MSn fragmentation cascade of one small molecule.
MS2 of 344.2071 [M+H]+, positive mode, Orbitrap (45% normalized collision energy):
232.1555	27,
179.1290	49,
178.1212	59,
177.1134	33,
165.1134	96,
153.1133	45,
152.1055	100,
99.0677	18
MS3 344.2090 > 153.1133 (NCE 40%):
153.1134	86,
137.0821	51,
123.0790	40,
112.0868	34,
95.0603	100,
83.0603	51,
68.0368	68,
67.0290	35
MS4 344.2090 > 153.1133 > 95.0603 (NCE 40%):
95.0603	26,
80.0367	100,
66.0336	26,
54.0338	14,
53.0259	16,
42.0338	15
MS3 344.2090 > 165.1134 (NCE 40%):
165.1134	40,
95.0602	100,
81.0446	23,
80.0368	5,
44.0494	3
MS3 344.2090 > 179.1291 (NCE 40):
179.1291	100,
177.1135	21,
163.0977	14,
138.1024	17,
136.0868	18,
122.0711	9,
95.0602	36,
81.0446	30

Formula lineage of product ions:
C18H26N5O2+ -(C11H13NO2)-> C7H13N4+ -(C2H6N2)-> C5H7N2+
C18H26N5O2+ -(C10H13NO2)-> C8H13N4+
C18H26N5O2+ -(C9H11NO2)-> C9H15N4+
Formula	C18H25N5O2
Smiles	Cc1nc(NCCNC(=O)C(C)Oc2ccccc2)cc(N(C)C)n1
